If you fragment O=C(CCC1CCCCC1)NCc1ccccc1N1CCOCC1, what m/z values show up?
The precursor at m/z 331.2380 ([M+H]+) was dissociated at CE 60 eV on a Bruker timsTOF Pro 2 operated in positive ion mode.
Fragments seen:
[77.0390,87] (C6H5+)
[79.0545,124] (C6H7+)
[91.0550,534] (C7H7+)
[93.0707,157] (C7H9+)
[105.0708,92] (C8H9+)
[117.0583,299] (C8H7N+)
[118.0661,999] (C8H8N+)
[120.0818,525] (C8H10N+)
[121.1024,72] (C9H13+)
[130.0659,239] (C9H8N+)
[131.0738,330] (C9H9N+)
[132.0816,267] (C9H10N+)
[133.0890,148] (C9H11N+)
[134.0968,84] (C9H12N+)
[146.0974,475] (C10H12N+)
[148.1131,477] (C10H14N+)
[164.1081,71] (C10H14NO+)
[176.1078,365] (C11H14NO+)
CCS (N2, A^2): 183.0
